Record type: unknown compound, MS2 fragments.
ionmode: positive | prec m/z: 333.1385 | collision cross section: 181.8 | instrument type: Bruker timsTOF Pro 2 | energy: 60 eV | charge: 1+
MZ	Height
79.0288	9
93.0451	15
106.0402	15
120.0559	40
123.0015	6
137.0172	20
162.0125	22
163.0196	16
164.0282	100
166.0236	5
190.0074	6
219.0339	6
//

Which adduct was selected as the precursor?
[M+H]+
Neutral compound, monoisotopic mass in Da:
332.1307
Annotated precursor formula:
C16H21N4O2S+
What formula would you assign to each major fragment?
164.0282 C7H6N3S+, 162.0125 C7H4N3S+, 137.0172 C6H5N2S+, 123.0015 C5H3N2S+, 79.0288 C4H3N2+
Fragment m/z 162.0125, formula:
C7H4N3S+
Name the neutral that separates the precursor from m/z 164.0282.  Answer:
C9H15NO2
Elemental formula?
C16H20N4O2S
Calc. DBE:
9
Groups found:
amide, alcohol, thiazole, pyrimidine
Proposed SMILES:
CC1(CNC(=O)c2cnc(-c3ncccn3)s2)CCCCC1O
